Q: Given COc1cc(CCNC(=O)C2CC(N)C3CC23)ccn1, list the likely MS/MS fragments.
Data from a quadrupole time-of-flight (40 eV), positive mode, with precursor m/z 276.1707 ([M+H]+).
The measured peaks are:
mz             rel_int (%)
=============================
136.0764       100
104.0504       27
121.0529       11
124.0766       9
108.0819       8
79.0557        6
77.0402        6
179.0822       6
93.0583        4
81.0710        4
120.0456       4
123.0687       4
106.0659       3
108.0454       2
CCS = 159.7
